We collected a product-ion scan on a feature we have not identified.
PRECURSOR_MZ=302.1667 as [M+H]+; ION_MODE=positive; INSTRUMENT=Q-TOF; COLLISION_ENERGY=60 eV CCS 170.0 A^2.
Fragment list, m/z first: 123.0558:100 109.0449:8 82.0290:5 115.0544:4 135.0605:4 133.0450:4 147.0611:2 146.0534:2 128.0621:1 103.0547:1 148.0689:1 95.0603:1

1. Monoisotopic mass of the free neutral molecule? 301.1590
2. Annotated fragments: 135.0605 C9H8F+; 133.0450 C9H6F+; 123.0558 C6H7N2O+; 115.0544 C9H7+; 109.0449 C7H6F+; 82.0290 C4H4NO+
3. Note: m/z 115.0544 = C9H7+
4. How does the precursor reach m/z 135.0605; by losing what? C8H13N3O
5. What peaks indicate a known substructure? 109.0449 = fluorobenzyl
6. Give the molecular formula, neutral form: C17H20FN3O
7. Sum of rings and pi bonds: 9
8. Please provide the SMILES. Cc1nn(C)cc1C(=O)N1C(C)Cc2cc(F)ccc2C1C
9. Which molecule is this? 2-(1,3-dimethyl-1H-pyrazole-4-carbonyl)-6-fluoro-1,3-dimethyl-1,2,3,4-tetrahydroisoquinoline
